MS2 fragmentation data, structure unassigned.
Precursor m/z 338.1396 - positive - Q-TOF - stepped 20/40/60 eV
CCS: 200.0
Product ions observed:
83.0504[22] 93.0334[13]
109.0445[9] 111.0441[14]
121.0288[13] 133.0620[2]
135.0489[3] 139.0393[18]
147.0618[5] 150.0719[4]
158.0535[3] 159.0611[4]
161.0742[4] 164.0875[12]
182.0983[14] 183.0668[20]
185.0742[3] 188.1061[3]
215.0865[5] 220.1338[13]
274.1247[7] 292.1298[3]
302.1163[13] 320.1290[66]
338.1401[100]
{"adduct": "[M+H]+", "formula": "C17H20FNO5", "groups": "amide; alcohol; benzene ring; morpholine; aryl fluoride", "smiles": "O=C(C1=CC(O)C(O)C(O)C1)N1CCOC(c2ccccc2F)C1"}
